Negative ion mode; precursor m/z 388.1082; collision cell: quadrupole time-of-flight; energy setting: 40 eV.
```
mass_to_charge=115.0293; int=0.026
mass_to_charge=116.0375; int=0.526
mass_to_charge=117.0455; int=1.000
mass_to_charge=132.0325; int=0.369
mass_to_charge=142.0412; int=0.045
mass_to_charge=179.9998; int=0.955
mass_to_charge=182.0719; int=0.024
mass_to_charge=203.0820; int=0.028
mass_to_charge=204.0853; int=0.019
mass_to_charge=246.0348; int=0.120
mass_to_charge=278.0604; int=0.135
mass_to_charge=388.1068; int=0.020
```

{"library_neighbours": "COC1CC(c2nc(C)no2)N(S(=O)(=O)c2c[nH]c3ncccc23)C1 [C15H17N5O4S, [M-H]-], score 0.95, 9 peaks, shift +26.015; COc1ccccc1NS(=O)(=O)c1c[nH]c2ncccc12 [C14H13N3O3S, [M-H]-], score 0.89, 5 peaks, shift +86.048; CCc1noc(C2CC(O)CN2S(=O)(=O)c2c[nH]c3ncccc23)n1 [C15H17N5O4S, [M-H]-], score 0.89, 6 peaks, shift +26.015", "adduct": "[M-H]-", "neutral_mass": "389.1158", "formula": "C17H19N5O4S", "fragments": "278.0604 C12H12N3O3S-; 246.0348 C11H8N3O2S-; 117.0455 C7H5N2-", "smiles": "COC1CC(c2nc(C3CC3)no2)N(S(=O)(=O)c2c[nH]c3ncccc23)C1"}
